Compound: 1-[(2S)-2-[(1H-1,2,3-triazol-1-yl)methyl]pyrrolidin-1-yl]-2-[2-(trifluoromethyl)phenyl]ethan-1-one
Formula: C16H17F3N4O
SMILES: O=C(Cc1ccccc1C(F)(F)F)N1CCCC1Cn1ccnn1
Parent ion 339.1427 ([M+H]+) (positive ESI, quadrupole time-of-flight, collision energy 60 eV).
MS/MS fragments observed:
159.0423 100
139.0361 4
119.0299 2
109.0455 22
84.0814 19
CCS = 169.5
